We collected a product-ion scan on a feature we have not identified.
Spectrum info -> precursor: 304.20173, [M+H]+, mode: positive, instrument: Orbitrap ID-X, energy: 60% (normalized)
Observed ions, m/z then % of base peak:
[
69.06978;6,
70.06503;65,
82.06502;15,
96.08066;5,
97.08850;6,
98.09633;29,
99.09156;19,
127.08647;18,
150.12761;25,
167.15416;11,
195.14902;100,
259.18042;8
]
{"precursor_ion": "C17H26N3O2+", "formula": "C17H25N3O2", "rdbe": "7", "smiles": "Cc1cnccc1OCC1CCN(C2CCCNC2=O)CC1"}
